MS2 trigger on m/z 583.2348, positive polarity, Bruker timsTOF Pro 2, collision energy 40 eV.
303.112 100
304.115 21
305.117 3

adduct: [2M+Na]+
formula: C14H17FN2O3
